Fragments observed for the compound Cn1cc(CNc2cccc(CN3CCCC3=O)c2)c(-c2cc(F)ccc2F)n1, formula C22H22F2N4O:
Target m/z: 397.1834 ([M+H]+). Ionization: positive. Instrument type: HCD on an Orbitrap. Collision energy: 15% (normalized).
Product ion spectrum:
120.0805/15(C8H10N+) 195.0727/17(C10H9F2N2+) 203.1179/100(C12H15N2O+) 207.0729/54(C11H9F2N2+) 397.1847/4(C22H23F2N4O+)
